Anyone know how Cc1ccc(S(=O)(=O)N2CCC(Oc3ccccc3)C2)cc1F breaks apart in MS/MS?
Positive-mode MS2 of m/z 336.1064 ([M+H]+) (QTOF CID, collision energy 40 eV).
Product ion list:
68.0503 25 C4H6N+
83.0298 58
109.0454 999 C7H6F+
137.0512 90
173.0069 51 C7H6FO2S+
Ion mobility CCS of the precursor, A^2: 174.5
